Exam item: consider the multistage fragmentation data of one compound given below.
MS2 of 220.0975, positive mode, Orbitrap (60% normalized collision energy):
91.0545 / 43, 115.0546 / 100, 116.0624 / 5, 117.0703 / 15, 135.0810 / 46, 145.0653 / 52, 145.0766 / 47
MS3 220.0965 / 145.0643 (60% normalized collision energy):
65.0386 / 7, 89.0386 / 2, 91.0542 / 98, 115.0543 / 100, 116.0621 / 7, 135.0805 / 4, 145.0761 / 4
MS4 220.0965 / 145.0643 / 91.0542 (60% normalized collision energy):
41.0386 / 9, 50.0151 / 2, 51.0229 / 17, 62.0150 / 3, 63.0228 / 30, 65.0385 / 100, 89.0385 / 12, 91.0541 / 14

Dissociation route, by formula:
C12H14NO3+, minus C2H5NO2 gives C10H9O+, minus C3H2O gives C7H7+
Name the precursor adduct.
[M+H]+
What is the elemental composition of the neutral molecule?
C12H13NO3
Top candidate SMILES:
O=C(O)CNC(=O)c1ccc2c(c1)CCC2
